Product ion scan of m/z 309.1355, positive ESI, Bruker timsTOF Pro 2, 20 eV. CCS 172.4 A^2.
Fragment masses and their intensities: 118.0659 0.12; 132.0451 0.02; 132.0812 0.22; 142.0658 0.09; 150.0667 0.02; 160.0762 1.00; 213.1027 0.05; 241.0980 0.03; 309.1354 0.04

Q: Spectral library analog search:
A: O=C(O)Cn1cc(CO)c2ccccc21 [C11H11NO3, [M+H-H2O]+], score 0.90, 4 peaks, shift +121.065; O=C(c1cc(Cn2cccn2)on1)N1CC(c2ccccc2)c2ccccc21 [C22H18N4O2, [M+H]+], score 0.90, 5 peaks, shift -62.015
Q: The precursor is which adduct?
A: [M+H]+
Q: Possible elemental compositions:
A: C9H18ClFN8O (+2.0 ppm), C17H16N4O2 (+2.9 ppm), C12H14F2N8 (-8.8 ppm); 35 CHNOPSFCl formulas within 10 ppm
Q: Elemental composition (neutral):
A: C17H16N4O2
Q: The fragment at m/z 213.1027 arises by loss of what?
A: C4H4N2O
Q: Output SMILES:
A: CC1Cc2ccccc2N1C(=O)c1cc(Cn2cccn2)on1
